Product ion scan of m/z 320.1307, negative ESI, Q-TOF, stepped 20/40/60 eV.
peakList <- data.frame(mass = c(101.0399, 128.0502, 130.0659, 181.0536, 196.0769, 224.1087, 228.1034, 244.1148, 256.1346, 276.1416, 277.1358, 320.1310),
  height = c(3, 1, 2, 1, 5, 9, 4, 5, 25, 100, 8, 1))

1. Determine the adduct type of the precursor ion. [M-H]-
2. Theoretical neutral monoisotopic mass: 321.1376
3. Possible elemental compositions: C17H20FNO4 (+1.1 ppm), C14H25Cl2N3O (+1.6 ppm), C15H19F4NO2 (+8.7 ppm); 36 CHNOPSFCl formulas within 10 ppm
4. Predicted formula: C17H20FNO4
5. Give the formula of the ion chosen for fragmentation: C17H19FNO4-
6. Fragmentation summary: 276.1416 C16H19FNO2-, 256.1346 C16H18NO2-, 244.1148 C15H15FNO-, 228.1034 C14H14NO2-, 224.1087 C12H15FNO2-
7. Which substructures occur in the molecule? carboxylic acid, amide, methoxy, benzene ring, aryl fluoride
8. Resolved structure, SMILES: COC1(CC(=O)N2CCc3cc(F)c(C(=O)O)cc3C2)CCC1
9. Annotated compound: 6-fluoro-2-[2-(1-methoxycyclobutyl)acetyl]-1,2,3,4-tetrahydroisoquinoline-7-carboxylic acid
